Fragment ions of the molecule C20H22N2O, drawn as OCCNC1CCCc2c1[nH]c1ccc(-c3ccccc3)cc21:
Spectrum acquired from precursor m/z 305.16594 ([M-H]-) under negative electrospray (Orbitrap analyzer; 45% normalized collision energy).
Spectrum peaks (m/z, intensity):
strong (>30%): 244.11244 246.12807 305.16489
medium (5-30%): 218.09714 245.12024 259.12329 261.13913 275.15442 287.15482
weak (<5%): 285.13873
